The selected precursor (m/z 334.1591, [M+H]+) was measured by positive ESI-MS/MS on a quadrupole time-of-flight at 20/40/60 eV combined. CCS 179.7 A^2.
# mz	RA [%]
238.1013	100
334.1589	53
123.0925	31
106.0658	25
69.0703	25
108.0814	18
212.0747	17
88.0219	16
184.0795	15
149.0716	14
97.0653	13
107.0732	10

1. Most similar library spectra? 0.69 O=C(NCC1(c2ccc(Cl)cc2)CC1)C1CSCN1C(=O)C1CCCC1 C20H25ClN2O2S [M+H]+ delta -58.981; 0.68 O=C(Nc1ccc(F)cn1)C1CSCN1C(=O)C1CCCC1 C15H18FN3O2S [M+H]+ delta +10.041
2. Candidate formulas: C12H26F3N3S2 (-0.6 ppm), C15H17F2N7 (+1.4 ppm), C17H23N3O2S (+2.2 ppm), C19H24ClNO2 (+6.8 ppm), C14H25Cl2N5 (+9.4 ppm); 47 CHNOPSFCl formulas within 10 ppm
3. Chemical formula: C17H23N3O2S
4. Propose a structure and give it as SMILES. Cc1ccc(CNC(=O)C2CSCN2C(=O)C2CCCC2)cn1
